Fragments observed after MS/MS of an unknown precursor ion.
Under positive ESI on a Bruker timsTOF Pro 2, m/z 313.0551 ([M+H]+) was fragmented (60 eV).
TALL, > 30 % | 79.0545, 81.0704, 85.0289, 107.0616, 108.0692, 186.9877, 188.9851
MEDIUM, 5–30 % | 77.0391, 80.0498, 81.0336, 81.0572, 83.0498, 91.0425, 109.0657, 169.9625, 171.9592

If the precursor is [M+H]+, then M = 313.0551 - 1.0073 = 312.0478 Da.
Elemental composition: C13H17BrN2O2, +1.5 ppm, RDBE 6.
The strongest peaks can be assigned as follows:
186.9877 C6H8BrN2+, loss of C7H10O2
108.0692 C6H8N2+, loss of C7H10BrO2
107.0616 C6H7N2+, loss of C7H11BrO2
91.0425 C6H5N+, loss of C7H13BrNO2
85.0289 C4H5O2+, loss of C9H13BrN2
81.0704 C6H9+, loss of C7H9BrN2O2
81.0572 C5H7N+, loss of C8H11BrNO2
80.0498 C5H6N+, loss of C8H12BrNO2
79.0545 C6H7+, loss of C7H11BrN2O2
Possible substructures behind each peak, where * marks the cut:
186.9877 *Nc1ncc(C)cc1Br
108.0692 *Nc1ncc(C)cc1*
107.0616 *Nc1ncc(C)cc1*
91.0425 *c1cc(C)cnc1*
This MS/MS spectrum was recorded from Cc1cnc(NC(=O)CCC2CCCO2)c(Br)c1, which has the formula C13H17BrN2O2.
